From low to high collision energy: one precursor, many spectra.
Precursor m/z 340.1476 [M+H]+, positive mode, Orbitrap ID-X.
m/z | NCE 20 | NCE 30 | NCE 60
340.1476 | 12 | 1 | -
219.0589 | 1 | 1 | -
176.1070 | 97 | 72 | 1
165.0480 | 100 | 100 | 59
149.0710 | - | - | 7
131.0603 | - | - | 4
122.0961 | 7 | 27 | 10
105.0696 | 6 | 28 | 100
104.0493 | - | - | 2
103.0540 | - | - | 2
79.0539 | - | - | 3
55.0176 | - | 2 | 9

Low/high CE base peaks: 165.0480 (C8H9N2S+) / 105.0696 (C8H9+).
Fragments	176.1070 C11H14NO+; 165.0480 C8H9N2S+; 122.0961 C8H12N+; 105.0696 C8H9+
Formula	C19H21N3OS
Smiles	Cc1cc(C)c(C#N)c(SCCC(=O)NCCc2ccccc2)n1
